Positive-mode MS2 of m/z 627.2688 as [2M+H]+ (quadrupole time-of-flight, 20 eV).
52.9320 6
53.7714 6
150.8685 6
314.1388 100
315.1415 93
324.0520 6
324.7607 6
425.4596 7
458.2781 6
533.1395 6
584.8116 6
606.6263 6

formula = C18H19NO4
fragments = 314.1388 C18H20NO4+
